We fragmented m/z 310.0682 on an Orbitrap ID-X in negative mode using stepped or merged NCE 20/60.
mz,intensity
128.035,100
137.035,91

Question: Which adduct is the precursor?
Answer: [M-H]-
Question: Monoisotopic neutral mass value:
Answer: 311.0753
Question: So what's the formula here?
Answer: C12H13N3O7
Question: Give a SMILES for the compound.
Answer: NC(CCC(=O)Nc1ccc([N+](=O)[O-])c(C(=O)O)c1)C(=O)O
